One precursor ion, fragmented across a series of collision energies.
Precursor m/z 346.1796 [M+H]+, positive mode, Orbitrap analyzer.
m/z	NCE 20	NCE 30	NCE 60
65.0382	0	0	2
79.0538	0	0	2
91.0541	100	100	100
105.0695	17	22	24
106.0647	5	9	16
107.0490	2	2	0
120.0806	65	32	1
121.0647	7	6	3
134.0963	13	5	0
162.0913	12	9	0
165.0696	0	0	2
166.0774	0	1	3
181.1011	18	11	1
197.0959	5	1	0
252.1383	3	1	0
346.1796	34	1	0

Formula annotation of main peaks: 181.1011 C14H13+, 162.0913 C10H12NO+, 134.0963 C9H12N+, 120.0806 C8H10N+, 106.0647 C7H8N+, 105.0695 C8H9+, 91.0541 C7H7+
Anyone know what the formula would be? C23H23NO2
What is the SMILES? CC(Oc1ccccc1)C(=O)N(Cc1ccccc1)Cc1ccccc1
